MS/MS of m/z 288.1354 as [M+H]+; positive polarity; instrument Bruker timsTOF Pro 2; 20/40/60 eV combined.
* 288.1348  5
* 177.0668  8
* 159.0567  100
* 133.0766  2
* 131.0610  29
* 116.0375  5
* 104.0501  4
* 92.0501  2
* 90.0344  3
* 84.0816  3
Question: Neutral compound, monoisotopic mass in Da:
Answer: 287.1270
Question: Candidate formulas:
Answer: C15H17N3O3 (+3.9 ppm), C10H17F4N3O2 (+8.5 ppm), C10H15F2N7O (-8.7 ppm); 27 CHNOPSFCl formulas within 10 ppm
Question: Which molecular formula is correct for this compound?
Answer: C15H17N3O3
Question: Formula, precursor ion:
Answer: C15H18N3O3+
Question: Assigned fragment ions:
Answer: 177.0668 C9H9N2O2+; 159.0567 C9H7N2O+; 131.0610 C8H7N2+
Question: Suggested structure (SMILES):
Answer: Cn1cnc2cc(C(=O)OCC(=O)N3CCCC3)ccc21
